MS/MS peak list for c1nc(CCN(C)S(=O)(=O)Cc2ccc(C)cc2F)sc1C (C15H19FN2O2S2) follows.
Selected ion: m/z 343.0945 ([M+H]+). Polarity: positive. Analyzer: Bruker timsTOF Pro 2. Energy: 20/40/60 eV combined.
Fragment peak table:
s over 30%: 123.0612
m 5 to 30%: 77.0395 103.0549 166.1033 236.0910
w up to 5%: 155.0643 279.1332 343.0951
CCS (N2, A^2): 174.3
